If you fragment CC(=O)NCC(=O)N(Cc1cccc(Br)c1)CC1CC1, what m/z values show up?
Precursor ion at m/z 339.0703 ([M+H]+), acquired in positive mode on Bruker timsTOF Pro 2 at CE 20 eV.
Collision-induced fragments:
m/z 100.040:6 (C4H6NO2+),168.965:32 (C7H6Br+),185.992:26 (C7H9BrN+),197.992:11 (C8H9BrN+),225.986:3 (C9H9BrNO+),240.039:100 (C11H15BrN+),243.014:10 (C9H12BrN2O+),267.014:10 (C11H12BrN2O+),267.997:3 (C11H11BrNO2+),285.024:3 (C11H14BrN2O2+),297.060:12 (C13H18BrN2O+),339.071:13 (C15H20BrN2O2+).
Collision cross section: 168.8
